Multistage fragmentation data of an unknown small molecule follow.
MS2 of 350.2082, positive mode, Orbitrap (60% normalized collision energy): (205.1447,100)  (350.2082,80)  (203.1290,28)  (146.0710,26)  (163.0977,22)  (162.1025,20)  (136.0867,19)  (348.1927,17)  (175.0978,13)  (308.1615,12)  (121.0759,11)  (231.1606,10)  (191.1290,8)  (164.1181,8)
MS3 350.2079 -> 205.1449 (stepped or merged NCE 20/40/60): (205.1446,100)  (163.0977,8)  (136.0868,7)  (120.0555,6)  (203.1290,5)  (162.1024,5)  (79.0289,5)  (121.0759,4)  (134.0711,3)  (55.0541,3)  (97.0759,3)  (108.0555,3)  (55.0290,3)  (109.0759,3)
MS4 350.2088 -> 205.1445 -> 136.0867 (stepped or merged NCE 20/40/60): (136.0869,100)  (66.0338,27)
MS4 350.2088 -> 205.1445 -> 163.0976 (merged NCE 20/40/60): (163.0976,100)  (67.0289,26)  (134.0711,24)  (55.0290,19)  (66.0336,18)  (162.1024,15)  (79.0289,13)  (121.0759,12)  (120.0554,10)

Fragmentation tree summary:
C19H24N7+ -(C8H7N3)-> C11H17N4+ -(C4H7N)-> C7H10N3+
C19H24N7+ -(C8H7N3)-> C11H17N4+ -(C3H6)-> C8H11N4+
{"adduct": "[M+H]+", "formula": "C19H23N7", "smiles": "Cc1cc(N2CCN(c3cnccc3C#N)CC2)nc(N2CCCC2)n1"}
